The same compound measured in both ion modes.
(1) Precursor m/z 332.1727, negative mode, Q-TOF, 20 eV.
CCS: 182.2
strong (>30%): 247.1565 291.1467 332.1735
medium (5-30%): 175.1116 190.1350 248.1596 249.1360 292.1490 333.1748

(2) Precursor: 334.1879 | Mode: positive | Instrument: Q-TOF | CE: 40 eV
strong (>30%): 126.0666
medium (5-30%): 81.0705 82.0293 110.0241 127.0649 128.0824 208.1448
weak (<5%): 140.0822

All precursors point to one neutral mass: 333.1800 from 332.1727 as [M-H]-, 333.1806 from 334.1879 as [M+H]+.
Best-fit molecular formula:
C16H23N5O3
For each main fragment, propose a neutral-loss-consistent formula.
from the [M+H]+ precursor, 208.1448 C11H18N3O+; 128.0824 C5H10N3O+; 126.0666 C5H8N3O+; 82.0293 C4H4NO+; 81.0705 C6H9+
Structure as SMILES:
c1(CC2CCCCC2NC(=O)c2conc2C)nn(C)c(=O)n1C
